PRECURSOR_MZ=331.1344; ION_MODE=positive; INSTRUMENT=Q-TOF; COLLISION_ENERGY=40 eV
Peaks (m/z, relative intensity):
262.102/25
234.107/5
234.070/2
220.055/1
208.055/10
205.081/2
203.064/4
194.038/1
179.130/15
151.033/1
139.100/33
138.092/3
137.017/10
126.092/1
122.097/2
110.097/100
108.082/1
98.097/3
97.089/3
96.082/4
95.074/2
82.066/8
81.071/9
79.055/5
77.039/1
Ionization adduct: [M+H]+. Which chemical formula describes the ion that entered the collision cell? C15H19N6OS+. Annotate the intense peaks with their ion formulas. 262.102 C13H16N3OS+, 208.055 C9H10N3OS+, 179.130 C9H15N4+, 137.017 C6H5N2S+, 110.097 C7H12N+. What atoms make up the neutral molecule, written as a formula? C15H18N6OS. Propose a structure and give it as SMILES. N#Cc1ccsc1NC(=O)CN1CCCCC1Cn1cncn1.
